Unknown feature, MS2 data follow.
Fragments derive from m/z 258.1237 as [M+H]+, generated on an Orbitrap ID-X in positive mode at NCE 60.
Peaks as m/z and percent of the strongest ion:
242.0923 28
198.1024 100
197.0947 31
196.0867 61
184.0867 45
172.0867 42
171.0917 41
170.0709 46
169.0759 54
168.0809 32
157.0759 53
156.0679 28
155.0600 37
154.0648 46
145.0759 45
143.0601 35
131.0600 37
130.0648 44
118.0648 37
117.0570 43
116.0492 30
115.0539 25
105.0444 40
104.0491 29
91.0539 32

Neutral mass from [M+H]+: 258.1237 - 1.0073 = 257.1164 Da.
5 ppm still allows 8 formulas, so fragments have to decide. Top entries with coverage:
C14H15N3O2 0.0 ppm, 100%
C7H15N9S -2.7 ppm, 13%
C9H16ClN7 +3.3 ppm, 17%
C11H16FN3O3 -4.5 ppm, 20%
Annotation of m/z 198.1024 as C12H12N3+ requires C14H15N3O2; C11H16FN3O3 cannot supply it.
Of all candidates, C14H15N3O2 explains the product ions best (0.0 ppm, RDBE 9).
Peak-by-peak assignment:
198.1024 C12H12N3+, loss of C2H4O2
196.0867 C12H10N3+, loss of C2H6O2
170.0709 C10H8N3+, loss of C4H8O2
169.0759 C11H9N2+, loss of C3H7NO2
157.0759 C10H9N2+, loss of C4H7NO2
Fragment-to-structure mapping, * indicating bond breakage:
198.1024 *c1cc(C2CC2)nc2c1c(C1CC1)nn2*
196.0867 *c1cc(C2CC2)nc2c1c(C1CC1)nn2*
Formula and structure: C14H15N3O2; C1CC1c1cc(C(=O)O)c2c(C3CC3)nn(C)c2n1
